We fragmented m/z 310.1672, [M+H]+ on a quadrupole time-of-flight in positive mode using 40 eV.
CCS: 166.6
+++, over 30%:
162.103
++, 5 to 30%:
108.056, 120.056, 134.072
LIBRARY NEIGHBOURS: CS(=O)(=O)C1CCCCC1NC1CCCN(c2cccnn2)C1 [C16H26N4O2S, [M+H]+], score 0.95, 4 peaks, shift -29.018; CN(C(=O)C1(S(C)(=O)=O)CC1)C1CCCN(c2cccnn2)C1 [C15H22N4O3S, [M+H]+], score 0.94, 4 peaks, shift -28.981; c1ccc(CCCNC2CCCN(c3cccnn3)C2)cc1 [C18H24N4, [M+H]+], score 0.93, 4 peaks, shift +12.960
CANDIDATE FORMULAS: C9H21ClFN9 (+2.2 ppm), C17H19N5O (+3.1 ppm), C12H19F4N5 (+7.3 ppm), C15H29Cl2NO (-8.7 ppm); 20 CHNOPSFCl formulas within 10 ppm
FORMULA: C17H19N5O
PRECURSOR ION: C17H20N5O+
FRAGMENTS: 162.103 C9H12N3+, 134.072 C7H8N3+, 120.056 C6H6N3+, 108.056 C5H6N3+
RDBE: 11
SMILES: o1c(N(C)C2CCCN(c3cccnn3)C2)nc2ccccc12
